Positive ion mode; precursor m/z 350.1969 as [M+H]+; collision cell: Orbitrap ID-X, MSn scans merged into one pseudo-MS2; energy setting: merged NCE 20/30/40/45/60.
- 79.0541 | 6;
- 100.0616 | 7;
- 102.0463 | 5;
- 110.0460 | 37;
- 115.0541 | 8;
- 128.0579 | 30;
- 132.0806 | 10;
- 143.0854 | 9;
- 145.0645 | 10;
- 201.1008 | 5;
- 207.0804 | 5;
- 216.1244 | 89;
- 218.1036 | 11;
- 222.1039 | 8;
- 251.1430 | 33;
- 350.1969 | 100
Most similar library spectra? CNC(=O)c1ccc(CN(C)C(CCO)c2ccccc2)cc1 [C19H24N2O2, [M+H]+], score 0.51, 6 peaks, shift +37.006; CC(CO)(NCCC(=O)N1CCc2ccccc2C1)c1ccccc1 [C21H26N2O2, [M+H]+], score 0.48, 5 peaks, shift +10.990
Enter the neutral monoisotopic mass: 349.1903
Candidate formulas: C16H28FNO6 (-1.3 ppm), C12H24F5N5O (-1.4 ppm), C20H23N5O (-1.8 ppm), C14H28ClN5O3 (+4.5 ppm); 14 CHNOPSFCl formulas within 5 ppm
Based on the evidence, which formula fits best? C20H23N5O
Precursor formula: C20H24N5O+
Q: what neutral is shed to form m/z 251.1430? C2H5N5
Which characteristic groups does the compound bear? methoxy; benzene ring
Any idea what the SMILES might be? CCc1ccc(C2CC(c3ccccc3OC)n3nc(N)nc3N2)cc1
